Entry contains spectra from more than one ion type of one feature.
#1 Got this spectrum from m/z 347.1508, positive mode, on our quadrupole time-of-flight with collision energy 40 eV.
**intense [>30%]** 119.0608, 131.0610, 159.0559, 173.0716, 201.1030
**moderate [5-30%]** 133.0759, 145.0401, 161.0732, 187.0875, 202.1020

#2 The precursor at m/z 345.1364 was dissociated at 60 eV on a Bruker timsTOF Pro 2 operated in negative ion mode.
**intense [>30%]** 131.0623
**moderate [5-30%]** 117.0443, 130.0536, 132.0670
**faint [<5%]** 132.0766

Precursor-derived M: 346.1435 from 347.1508 as [M+H]+, 346.1437 from 345.1364 as [M-H]-.
Give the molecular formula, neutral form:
C20H18N4O2
Assign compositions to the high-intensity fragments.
from the [M+H]+ precursor, 201.1030 C12H13N2O+; 173.0716 C10H9N2O+; 159.0559 C9H7N2O+; 131.0610 C8H7N2+; 119.0608 C7H7N2+
Identity:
N-[4-(cyanomethyl)phenyl]-4-(3-phenyl-1,2,4-oxadiazol-5-yl)butanamide
Candidate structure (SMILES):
c1ccc(-c2noc(CCCC(=O)Nc3ccc(CC#N)cc3)n2)cc1
